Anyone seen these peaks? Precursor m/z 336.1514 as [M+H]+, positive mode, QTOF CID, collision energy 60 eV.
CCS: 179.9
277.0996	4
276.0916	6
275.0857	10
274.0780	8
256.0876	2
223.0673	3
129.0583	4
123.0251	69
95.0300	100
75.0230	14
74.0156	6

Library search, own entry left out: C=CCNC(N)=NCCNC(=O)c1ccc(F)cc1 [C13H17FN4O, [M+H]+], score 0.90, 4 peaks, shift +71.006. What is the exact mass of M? 335.1434. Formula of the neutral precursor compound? C20H18FN3O. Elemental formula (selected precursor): C20H19FN3O+. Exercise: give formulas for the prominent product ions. 123.0251 C7H4FO+; 95.0300 C6H4F+; 75.0230 C6H3+. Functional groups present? amide; benzene ring; imidazole; aryl fluoride. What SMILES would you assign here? O=C(Nc1ccccc1-c1ncc2n1CCCC2)c1ccc(F)cc1.
